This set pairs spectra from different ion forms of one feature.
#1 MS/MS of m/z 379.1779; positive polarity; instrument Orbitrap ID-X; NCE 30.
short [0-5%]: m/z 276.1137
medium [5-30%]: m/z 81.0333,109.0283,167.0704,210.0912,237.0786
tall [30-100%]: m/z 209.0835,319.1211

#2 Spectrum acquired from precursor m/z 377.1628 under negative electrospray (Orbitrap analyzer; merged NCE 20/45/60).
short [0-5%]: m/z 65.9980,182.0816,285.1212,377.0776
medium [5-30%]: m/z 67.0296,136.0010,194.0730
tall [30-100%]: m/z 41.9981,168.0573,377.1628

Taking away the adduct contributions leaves 378.1706 from 379.1779 as [M+H]+, 378.1701 from 377.1628 as [M-H]-.
Question: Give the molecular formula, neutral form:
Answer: C18H23FN4O4
Question: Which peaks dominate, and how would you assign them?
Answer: from the [M+H]+ precursor, 319.1211 C15H16FN4O3+; 237.0786 C10H10FN4O2+; 209.0835 C9H10FN4O+; 167.0704 C9H11O3+; 109.0283 C6H5O2+
Question: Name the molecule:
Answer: 5-fluoro-6-methyl-2-(4-{5-[(propan-2-yloxy)methyl]furan-2-carbonyl}piperazin-1-yl)-3,4-dihydropyrimidin-4-one
Question: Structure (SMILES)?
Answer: Cc1nc(N2CCN(C(=O)c3ccc(COC(C)C)o3)CC2)[nH]c(=O)c1F
